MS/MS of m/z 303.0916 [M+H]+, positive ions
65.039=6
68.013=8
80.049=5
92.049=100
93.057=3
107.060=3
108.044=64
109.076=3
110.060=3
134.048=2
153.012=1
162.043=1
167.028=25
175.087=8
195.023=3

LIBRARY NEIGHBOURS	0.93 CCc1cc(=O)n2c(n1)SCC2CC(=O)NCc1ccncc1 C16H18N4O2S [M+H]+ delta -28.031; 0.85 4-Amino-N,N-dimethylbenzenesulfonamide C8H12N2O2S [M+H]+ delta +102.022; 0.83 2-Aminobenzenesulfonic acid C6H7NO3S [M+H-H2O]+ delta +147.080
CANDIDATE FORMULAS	C14H11F5N2 (+0.3 ppm), C12H8F2N8 (+1.1 ppm), C14H14N4O2S (+1.9 ppm); 27 CHNOPSFCl formulas within 5 ppm
FORMULA	C14H14N4O2S
RDBE	10
SMILES	O=C(CC1CSc2nccc(=O)n21)NCc1cccnc1
INSTRUMENT	Orbitrap ID-X
COLLISION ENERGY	60% (normalized)
